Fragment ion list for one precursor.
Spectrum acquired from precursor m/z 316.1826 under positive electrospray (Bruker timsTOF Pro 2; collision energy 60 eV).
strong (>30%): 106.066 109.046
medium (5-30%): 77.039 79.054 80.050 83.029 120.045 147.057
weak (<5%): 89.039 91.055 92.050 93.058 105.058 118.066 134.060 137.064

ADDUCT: [M+H]+
PRECURSOR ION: C18H23FN3O+
FRAGMENTS: 147.057 C8H7N2O+, 120.045 C7H6NO+, 109.046 C7H6F+
DIAGNOSTIC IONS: 109.046 = fluorobenzyl; 77.039 = phenyl
FORMULA: C18H22FN3O
RDBE: 9
GROUPS: amide; tertiary amine; benzene ring; aryl fluoride
SMILES: CN(C)Cc1ccc(CNC(=O)c2[nH]ccc2C2CC2)cc1F
